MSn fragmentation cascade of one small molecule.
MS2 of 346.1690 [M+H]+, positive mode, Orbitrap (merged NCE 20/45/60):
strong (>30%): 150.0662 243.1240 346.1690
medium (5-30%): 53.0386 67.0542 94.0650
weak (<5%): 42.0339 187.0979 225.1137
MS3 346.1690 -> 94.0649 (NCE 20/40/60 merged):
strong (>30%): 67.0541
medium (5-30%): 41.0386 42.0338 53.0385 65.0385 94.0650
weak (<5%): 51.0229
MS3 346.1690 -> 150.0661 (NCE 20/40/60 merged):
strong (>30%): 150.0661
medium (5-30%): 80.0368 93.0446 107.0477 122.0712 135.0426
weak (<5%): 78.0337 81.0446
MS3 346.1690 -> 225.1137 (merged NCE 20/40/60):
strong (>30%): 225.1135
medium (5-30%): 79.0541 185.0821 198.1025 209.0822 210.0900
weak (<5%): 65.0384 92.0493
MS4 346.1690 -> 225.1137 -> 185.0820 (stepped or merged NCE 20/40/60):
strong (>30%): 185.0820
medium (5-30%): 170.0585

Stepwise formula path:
C17H24N5OS+ -(C11H16N4OS)-> C6H8N+
C17H24N5OS+ -(C4H11NOS)-> C13H13N4+ -(C3H4)-> C10H9N4+
FORMULA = C17H23N5OS
SMILES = Cn1c(N2CCCC(C(=O)N3CCSCC3)C2)nc2cccnc21
